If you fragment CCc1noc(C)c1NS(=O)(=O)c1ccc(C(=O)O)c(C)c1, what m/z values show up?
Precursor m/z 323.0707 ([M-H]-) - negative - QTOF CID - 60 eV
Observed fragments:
Mass	RelativeIntensity	assignment
90.0466	11	C7H6-
91.0546	11	C7H7-
92.0268	2	C6H4O-
106.0429	3	C7H6O-
107.0495	100	C7H7O-
135.0450	47	C8H7O2-
CCS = 182.0
